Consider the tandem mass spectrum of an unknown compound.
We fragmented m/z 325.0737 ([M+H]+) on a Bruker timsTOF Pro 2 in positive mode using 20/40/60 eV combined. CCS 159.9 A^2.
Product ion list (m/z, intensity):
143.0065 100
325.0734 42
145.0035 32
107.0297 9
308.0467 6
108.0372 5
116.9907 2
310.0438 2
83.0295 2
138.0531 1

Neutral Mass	324.0653
Precursor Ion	C13H14ClF4N2O+
Fragments	308.0467 C13H11ClF4NO+, 108.0372 C7H5F+, 107.0297 C7H4F+
Neutral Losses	H3N (ammonia) to 308.0467
Formula	C13H13ClF4N2O
Rdbe	6
Groups	amide; tertiary amine; benzene ring; pyrrolidine; trifluoromethyl; aryl fluoride; aryl chloride
Smiles	NC(=O)C1CN(Cc2c(F)cccc2Cl)CC1C(F)(F)F
